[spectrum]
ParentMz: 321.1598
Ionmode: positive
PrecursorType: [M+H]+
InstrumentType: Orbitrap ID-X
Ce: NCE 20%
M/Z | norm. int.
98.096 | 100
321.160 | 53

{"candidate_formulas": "C20H20N2O2 (+0.1 ppm), C12H22ClFN6O (-0.8 ppm), C17H24ClF3 (+2.1 ppm); 18 CHNOPSFCl formulas within 5 ppm", "formula": "C20H20N2O2", "groups": "amide; ketone; tertiary amine; benzene ring; piperidine", "smiles": "O=C(CN1CCCCC1)Nc1cccc2c1C(=O)c1ccccc1-2"}
